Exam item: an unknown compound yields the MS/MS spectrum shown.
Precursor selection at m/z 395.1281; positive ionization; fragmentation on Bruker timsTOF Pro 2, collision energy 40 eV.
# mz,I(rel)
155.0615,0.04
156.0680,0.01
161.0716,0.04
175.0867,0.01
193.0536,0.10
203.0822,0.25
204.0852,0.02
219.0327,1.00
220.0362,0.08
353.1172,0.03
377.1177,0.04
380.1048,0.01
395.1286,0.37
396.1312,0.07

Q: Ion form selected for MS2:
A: [M+H]+
Q: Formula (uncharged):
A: C21H19ClN4O2
Q: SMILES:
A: Cc1cn(-c2ccccc2Cl)nc1C(=O)Nc1ccc2c(c1)CCC(=O)N2C
